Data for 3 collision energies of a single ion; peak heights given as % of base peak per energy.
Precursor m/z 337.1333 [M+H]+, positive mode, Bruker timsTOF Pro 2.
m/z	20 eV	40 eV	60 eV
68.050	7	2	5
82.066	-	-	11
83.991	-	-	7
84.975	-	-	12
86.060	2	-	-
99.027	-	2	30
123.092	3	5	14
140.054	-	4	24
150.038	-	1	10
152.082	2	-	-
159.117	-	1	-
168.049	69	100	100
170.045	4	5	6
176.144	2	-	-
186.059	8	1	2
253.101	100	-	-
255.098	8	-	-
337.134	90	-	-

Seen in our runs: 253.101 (C12H17N2O2S+) tops the low-energy scan, 168.049 (C8H10NOS+) tops the high-energy scan.
Q: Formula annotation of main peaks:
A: 253.101 C12H17N2O2S+; 168.049 C8H10NOS+; 150.038 C8H8NS+; 140.054 C7H10NS+
Q: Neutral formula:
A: C15H20N4O3S
Q: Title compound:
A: (3S,5R)-5-(3-methyl-1,2,4-oxadiazol-5-yl)-1-[2-(2-methylpropyl)-1,3-thiazole-4-carbonyl]pyrrolidin-3-ol
Q: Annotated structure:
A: n1c(C(=O)N2CC(O)CC2c2nc(C)no2)csc1CC(C)C
